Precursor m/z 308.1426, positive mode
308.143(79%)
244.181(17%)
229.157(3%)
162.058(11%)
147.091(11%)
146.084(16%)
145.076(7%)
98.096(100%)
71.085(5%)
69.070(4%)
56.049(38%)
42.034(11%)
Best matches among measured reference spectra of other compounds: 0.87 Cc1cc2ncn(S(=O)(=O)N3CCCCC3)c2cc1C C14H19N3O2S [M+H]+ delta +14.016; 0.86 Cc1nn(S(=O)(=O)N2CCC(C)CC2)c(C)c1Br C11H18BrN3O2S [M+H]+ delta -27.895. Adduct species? [M+H]+. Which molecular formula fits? C15H21N3O2S. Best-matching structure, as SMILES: Cc1cc2ncn(S(=O)(=O)N3CCC(C)CC3)c2cc1C. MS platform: Orbitrap ID-X. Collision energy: 30% (normalized).
